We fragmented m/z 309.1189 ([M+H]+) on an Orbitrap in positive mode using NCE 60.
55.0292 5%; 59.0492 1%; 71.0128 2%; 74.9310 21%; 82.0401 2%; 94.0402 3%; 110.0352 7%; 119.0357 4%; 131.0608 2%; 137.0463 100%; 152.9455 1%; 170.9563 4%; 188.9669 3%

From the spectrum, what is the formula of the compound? C13H16N4O5
What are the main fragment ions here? 137.0463 C5H5N4O+, 119.0357 C5H3N4+
Groups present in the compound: alcohol; imidazole; pyrimidine
Proper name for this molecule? 2',3'-O-Isopropylideneinosine
Elucidated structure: CC1(C)OC2C(CO)OC(n3cnc4c(=O)nc[nH]c43)C2O1
